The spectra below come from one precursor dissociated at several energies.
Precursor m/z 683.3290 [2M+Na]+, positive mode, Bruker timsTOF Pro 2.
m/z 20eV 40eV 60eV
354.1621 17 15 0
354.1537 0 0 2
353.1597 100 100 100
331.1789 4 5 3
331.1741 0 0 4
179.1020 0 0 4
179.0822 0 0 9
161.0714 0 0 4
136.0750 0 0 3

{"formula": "C17H22N4O3", "smiles": "COc1ccc(CCNC(=O)c2n[nH]c3c2CC(C)OC3C)cn1"}
